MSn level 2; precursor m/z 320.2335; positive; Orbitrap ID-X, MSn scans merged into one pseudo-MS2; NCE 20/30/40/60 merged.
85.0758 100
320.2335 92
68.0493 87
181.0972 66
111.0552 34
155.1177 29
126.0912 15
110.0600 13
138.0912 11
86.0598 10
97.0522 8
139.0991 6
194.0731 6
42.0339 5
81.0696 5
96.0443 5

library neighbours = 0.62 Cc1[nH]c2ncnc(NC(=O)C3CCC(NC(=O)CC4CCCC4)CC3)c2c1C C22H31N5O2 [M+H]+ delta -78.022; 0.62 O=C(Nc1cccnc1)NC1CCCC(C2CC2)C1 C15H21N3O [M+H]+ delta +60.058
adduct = [M+H]+
candidate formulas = C18H29N3O2 (+0.8 ppm), C11H29N9S (-1.4 ppm), C15H30FN3O3 (-2.8 ppm), C16H34NO3P (-4.4 ppm), C17H34ClNO2 (-5.0 ppm); 6 CHNOPSFCl formulas within 5 ppm
formula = C18H29N3O2
fragments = 181.0972 C9H13N2O2+; 155.1177 C8H15N2O+; 111.0552 C5H7N2O+; 85.0758 C4H9N2+; 68.0493 C4H6N+
smiles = CCCc1nc(C)c(CNC(=O)NC2CC2C2CCCCC2)o1
